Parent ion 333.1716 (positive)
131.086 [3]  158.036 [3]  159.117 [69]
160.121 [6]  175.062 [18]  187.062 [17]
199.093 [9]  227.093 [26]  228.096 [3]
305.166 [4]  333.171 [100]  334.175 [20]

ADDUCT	[M+H]+
NEUTRAL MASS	332.1637
FORMULA	C20H20N4O
PRECURSOR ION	C20H21N4O+
FRAGMENTS	227.093 C12H11N4O+; 175.062 C8H7N4O+; 159.117 C12H15+
GROUPS	amide; benzene ring; pyrrolidine
SMILES	Cc1cccc(C2CCCN2C(=O)c2nnc3ccccc3n2)c1C
INSTRUMENT	Bruker timsTOF Pro 2
COLLISION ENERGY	20 eV
CCS	255.8
